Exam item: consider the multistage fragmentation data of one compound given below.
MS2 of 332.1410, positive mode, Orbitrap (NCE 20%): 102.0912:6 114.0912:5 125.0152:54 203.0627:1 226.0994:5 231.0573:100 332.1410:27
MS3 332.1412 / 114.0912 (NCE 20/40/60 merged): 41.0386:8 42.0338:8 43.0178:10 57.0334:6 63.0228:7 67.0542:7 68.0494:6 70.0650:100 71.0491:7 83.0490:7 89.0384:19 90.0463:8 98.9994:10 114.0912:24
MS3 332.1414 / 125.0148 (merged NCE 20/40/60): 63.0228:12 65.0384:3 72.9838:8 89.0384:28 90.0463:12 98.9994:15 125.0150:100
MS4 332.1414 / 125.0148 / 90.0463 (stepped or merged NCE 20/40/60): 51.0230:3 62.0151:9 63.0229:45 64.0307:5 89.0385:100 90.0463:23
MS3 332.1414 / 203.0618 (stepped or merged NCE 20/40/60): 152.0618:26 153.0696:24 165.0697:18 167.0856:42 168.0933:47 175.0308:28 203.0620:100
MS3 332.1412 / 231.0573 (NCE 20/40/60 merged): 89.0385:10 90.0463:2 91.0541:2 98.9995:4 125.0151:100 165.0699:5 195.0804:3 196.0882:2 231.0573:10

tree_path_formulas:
C19H23ClNO2+, minus C13H11ClO gives C6H12NO+
C19H23ClNO2+, minus C12H17NO2 gives C7H6Cl+, minus Cl gives C7H6+
C19H23ClNO2+, minus C6H11NO2 gives C13H12Cl+
C19H23ClNO2+, minus C5H11NO gives C14H12ClO+
{"adduct": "[M+H]+", "formula": "C19H22ClNO2", "smiles": "Clc1ccc(COc2ccccc2CNCC2CCCO2)cc1", "name": "N-{2-[(4-chlorobenzyl)oxy]benzyl}-N-(tetrahydro-2-furanylmethyl)amine"}
